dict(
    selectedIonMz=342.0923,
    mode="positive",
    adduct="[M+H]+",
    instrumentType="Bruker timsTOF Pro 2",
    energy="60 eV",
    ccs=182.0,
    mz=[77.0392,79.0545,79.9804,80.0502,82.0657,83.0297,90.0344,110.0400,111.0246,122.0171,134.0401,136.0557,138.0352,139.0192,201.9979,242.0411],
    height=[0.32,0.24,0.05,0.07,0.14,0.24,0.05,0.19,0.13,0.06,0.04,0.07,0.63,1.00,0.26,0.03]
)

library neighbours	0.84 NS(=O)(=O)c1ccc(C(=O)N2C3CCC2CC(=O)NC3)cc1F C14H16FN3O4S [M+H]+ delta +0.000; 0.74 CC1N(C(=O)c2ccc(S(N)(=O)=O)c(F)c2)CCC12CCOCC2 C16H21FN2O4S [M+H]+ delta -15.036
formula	C14H16FN3O4S
fragments	242.0411 C9H9FN3O2S+; 201.9979 C7H5FNO3S+; 138.0352 C7H5FNO+; 110.0400 C6H5FN+; 82.0657 C5H8N+; 79.9804 H2NO2S+; 79.0545 C6H7+
smiles	NS(=O)(=O)c1ccc(C(=O)N2C3CCC2CC(=O)NC3)c(F)c1
